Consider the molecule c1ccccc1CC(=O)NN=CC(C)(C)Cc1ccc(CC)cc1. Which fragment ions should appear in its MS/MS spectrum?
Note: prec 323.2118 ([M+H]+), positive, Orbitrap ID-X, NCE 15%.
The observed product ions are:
major (>30%): 119.085	173.132	323.212
moderate (5-30%): 151.086	188.143
minor (<5%): 117.069	131.085	136.075
